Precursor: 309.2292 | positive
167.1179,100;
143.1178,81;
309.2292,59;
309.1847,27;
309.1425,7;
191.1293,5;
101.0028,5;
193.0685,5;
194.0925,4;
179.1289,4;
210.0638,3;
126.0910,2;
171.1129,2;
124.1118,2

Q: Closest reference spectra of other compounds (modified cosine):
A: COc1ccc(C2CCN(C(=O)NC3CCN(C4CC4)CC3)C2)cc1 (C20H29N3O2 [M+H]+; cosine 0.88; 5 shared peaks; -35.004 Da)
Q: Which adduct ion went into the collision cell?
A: [M+H]+
Q: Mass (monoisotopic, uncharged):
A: 308.2212
Q: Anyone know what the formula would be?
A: C16H28N4O2
Q: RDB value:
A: 5
Q: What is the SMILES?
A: C1CC(CC(N)=O)CCN1C(=O)NC1CCN(C2CC2)CC1
Q: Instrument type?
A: Orbitrap ID-X
Q: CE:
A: NCE 20%
